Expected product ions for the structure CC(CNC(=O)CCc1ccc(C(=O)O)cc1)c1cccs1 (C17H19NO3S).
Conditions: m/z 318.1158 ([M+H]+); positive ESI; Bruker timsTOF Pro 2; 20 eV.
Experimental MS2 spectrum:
# large
125.043, 194.082
# medium
142.070, 149.060, 176.072
# small
97.011, 127.039, 177.056, 318.116
Collision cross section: 175.5
